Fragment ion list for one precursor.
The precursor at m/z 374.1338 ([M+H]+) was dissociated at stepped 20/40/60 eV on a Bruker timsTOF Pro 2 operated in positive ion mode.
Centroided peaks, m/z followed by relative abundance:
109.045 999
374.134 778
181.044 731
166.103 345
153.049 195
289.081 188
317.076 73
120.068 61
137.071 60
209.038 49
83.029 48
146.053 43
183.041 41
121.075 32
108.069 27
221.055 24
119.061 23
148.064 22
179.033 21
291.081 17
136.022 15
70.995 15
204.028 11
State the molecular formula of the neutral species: C19H20FN3O2S. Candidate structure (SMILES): O=C1CCCN1c1nc(CC(=O)N(Cc2ccccc2F)C2CC2)cs1. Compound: N-cyclopropyl-N-[(2-fluorophenyl)methyl]-2-[2-(2-oxopyrrolidin-1-yl)-1,3-thiazol-4-yl]acetamide.
